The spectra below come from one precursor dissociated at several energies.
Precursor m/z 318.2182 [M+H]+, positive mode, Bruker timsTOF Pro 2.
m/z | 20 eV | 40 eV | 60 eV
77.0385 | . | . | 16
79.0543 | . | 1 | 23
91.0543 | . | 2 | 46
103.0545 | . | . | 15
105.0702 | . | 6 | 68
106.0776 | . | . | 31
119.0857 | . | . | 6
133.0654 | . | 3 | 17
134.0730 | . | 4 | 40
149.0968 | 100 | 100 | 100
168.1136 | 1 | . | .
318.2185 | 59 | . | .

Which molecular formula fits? C18H27N3O2. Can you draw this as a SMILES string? Cc1cc(CN2CCCC(N3CCNC3=O)C2)cc(C)c1OC.
